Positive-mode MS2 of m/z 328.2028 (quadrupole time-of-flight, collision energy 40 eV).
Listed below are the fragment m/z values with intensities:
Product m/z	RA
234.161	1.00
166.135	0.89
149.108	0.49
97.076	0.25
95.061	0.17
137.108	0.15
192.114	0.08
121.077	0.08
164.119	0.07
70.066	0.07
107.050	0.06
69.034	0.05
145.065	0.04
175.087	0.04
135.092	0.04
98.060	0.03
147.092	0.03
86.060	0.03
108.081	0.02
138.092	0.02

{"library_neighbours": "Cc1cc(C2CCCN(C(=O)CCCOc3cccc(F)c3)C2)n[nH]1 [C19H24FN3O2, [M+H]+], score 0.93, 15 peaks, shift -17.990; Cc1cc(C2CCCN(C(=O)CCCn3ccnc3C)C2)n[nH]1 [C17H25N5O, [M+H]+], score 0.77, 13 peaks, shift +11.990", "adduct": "[M+H]+", "formula": "C19H25N3O2", "smiles": "Cc1cc(C2CCCN(C(=O)CCCOc3ccccc3)C2)n[nH]1"}
